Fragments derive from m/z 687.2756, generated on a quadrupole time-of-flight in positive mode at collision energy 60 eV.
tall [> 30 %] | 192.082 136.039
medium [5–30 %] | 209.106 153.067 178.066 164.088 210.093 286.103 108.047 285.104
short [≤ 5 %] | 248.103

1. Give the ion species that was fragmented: [2M+H]+
2. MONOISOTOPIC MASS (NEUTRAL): 343.1332
3. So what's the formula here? C18H18FN3O3
4. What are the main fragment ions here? 209.106 C14H13N2+, 192.082 C11H11FNO+, 136.039 C7H6NO2+
5. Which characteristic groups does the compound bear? amide, lactam, benzene ring, pyridine, aryl fluoride
6. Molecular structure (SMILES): Cc1ccc(C(=O)NC2CC(=O)N(C)C2c2ccc(F)cc2)c(=O)[nH]1
